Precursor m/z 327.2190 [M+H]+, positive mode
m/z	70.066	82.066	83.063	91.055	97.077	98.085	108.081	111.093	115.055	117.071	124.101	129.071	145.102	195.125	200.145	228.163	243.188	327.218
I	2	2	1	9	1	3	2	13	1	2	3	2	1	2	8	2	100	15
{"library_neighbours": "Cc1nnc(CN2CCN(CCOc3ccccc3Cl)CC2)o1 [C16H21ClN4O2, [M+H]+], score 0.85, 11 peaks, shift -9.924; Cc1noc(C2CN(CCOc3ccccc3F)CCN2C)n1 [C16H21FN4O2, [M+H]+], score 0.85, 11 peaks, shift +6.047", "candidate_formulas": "C18H31ClN2O (-2.4 ppm), C19H26N4O (+3.3 ppm), C19H34S2 (+4.7 ppm), C15H32ClFN2O2 (-5.9 ppm); 19 CHNOPSFCl formulas within 10 ppm", "formula": "C19H26N4O", "fragments": "243.188 C16H23N2+; 200.145 C14H18N+; 124.101 C7H12N2+; 111.093 C6H11N2+; 91.055 C7H7+", "smiles": "Cc1noc(C2CN(CCC3CC3c3ccccc3)CCN2C)n1", "instrument": "Bruker timsTOF Pro 2", "collision_energy": "20/40/60 eV combined", "ccs": "177.4"}
